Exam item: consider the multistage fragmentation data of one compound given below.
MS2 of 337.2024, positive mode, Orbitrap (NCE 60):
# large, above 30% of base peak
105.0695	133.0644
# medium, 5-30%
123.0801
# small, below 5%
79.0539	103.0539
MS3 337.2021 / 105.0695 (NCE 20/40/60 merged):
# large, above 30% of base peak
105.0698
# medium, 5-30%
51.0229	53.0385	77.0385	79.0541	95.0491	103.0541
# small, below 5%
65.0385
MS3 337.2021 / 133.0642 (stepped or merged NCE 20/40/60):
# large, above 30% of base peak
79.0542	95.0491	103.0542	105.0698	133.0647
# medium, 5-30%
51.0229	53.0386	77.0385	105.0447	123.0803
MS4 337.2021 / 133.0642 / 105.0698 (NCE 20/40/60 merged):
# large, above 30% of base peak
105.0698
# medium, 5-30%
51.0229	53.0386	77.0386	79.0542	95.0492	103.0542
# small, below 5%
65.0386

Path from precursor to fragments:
C20H25N4O+, minus C12H16N4O gives C8H9+
C20H25N4O+, minus C11H16N4 gives C9H9O+, minus CO gives C8H9+
adduct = [M+H]+
formula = C20H24N4O
smiles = Cc1ccc(C(=O)N2CCN(c3ccc(C4CC4)nn3)CC2)c(C)c1
